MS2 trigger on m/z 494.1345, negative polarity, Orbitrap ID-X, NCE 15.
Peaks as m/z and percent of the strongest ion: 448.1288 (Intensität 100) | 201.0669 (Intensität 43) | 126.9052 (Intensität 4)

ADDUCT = [M+HCOO]-
FORMULA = C22H19F4N3O3
PRECURSOR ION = C23H20F4N3O5-
NEUTRAL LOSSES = CH2O2 (formic acid from the adduct) to 448.1288
SMILES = Fc1ccc(NC(=O)CCCn2nc(-c3ccc(OC)cc3)ccc2=O)cc1C(F)(F)F
